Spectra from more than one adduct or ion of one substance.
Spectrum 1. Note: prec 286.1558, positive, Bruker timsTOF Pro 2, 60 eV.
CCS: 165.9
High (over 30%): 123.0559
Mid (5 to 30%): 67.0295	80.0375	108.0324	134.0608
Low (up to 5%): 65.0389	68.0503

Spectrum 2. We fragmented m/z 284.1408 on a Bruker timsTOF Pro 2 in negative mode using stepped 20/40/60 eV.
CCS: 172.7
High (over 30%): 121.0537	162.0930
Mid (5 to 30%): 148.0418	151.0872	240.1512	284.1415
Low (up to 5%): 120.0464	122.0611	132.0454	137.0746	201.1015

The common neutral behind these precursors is 285.1485 from 286.1558 as [M+H]+, 285.1481 from 284.1408 as [M-H]-.
Q: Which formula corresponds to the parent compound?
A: C16H19N3O2
Q: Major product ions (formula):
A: from the [M-H]- precursor, 240.1512 C15H18N3-, 162.0930 C10H12NO-, 148.0418 C8H6NO2-, 122.0611 C7H8NO-, 121.0537 C7H7NO-
Q: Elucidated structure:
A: CCc1cc(C(=O)N2CC(C)Oc3cc(C)ccc32)[nH]n1
